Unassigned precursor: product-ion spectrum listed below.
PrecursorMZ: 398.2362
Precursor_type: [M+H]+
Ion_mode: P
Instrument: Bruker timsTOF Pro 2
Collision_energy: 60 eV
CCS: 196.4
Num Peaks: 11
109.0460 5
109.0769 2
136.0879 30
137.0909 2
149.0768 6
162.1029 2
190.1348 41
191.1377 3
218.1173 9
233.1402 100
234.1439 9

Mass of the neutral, [M+H]+ basis: 398.2362 - 1.0073 = 397.2289 Da
There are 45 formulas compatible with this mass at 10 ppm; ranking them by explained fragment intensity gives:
C19H29F2N5O2 0.0 ppm, 100%
C20H33FN3O2P -1.3 ppm, 100%
C17H31N7O2S +7.4 ppm, 98%
C21H33ClFN3O -1.7 ppm, 97%
C22H28FN5O +2.9 ppm, 97%
Both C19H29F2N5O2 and C22H28FN5O rationalize the MS/MS pattern to the same extent, and the correct formula is C22H28FN5O (+2.9 ppm, RDBE 11).
Explained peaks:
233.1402 C12H17N4O+, loss of C10H12FN
218.1173 C11H14N4O+, loss of C11H15FN
149.0768 C10H10F+, loss of C12H19N5O
109.0460 C7H6F+, loss of C15H23N5O; fluorobenzyl
Best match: C1CC(NC(=O)N2CCCC2c2cccc(F)c2)CCN1c1cc(CC)ncn1 [C22H28FN5O]
